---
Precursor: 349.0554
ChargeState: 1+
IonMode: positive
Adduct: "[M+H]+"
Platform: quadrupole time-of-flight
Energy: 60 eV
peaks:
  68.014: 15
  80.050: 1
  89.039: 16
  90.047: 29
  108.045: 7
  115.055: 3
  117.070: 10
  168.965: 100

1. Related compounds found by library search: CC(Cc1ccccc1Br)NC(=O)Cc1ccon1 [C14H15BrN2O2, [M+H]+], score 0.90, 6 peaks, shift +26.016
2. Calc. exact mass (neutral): 348.0473
3. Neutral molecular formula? C16H17BrN2O2
4. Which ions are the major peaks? 168.965 C7H6Br+; 117.070 C9H9+; 115.055 C9H7+; 108.045 C6H6NO+; 90.047 C7H6+; 89.039 C7H5+; 68.014 C3H2NO+
5. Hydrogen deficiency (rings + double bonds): 9
6. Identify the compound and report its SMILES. CC(Cc1ccccc1Br)NC(=O)c1conc1C1CC1
